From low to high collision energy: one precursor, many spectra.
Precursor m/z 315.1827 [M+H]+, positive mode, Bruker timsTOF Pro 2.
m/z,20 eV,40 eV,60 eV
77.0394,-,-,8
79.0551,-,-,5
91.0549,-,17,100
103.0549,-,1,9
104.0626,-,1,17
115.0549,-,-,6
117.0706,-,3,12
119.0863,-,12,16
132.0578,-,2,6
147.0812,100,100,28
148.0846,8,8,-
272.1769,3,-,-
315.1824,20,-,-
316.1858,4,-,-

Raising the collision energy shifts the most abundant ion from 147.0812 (C10H11O+) to 91.0549 (C7H7+).
1. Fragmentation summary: 147.0812 C10H11O+, 119.0863 C9H11+, 117.0706 C9H9+, 104.0626 C8H8+, 91.0549 C7H7+
2. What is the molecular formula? C17H22N4O2
3. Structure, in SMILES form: CC(C)c1ccc(C(=O)N2CCC(c3nnc(N)o3)CC2)cc1
